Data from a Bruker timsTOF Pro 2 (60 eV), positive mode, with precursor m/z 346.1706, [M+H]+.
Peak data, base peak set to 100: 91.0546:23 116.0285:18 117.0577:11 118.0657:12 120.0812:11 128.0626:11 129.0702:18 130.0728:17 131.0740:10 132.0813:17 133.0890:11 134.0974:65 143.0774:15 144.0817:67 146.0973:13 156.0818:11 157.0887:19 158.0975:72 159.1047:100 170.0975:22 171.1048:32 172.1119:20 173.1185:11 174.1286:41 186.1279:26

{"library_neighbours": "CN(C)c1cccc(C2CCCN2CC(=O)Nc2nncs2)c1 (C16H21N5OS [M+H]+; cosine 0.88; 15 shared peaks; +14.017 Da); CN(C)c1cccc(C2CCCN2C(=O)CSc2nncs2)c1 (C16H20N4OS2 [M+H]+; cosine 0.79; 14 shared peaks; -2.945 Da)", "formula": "C17H23N5OS", "fragments": "159.1047 C11H13N+; 158.0975 C11H12N+; 144.0817 C10H10N+", "smiles": "Cc1nnc(NC(=O)CN2CCCC2c2cccc(N(C)C)c2)s1"}
